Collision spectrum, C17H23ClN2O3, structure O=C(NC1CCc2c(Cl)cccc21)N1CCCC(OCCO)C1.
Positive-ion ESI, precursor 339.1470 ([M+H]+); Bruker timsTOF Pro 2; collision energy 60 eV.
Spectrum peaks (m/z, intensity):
| m/z | rel. int. | ion |
|---|---|---|
| 67.055 | 3 | C5H7+ |
| 82.065 | 3 | C5H8N+ |
| 84.081 | 95 | C5H10N+ |
| 110.061 | 2 | C6H8NO+ |
| 115.055 | 79 | C9H7+ |
| 116.063 | 100 | C9H8+ |
| 128.071 | 4 | C6H10NO2+ |
| 151.032 | 34 | C9H8Cl+ |
CCS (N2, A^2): 179.4
